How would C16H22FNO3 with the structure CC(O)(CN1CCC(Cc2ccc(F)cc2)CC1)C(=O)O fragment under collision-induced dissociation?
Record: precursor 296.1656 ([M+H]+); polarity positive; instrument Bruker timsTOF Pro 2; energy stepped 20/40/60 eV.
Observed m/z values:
- 70.066	4
- 96.081	4
- 109.045	39
- 135.061	4
- 163.092	2
- 206.134	70
- 250.161	12
- 296.167	100
